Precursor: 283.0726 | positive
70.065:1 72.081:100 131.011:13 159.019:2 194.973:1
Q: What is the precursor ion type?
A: [M+H]+
Q: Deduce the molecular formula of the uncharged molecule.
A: C10H13F3N2O2S
Q: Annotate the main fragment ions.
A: 131.011 C6H2F3+; 72.081 C4H10N+
Q: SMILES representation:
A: C(C)(C)(CN)NS(=O)(=O)c1cc(F)c(F)c(F)c1
Q: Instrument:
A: Bruker timsTOF Pro 2
Q: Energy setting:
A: 40 eV
Q: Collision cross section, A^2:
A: 162.7
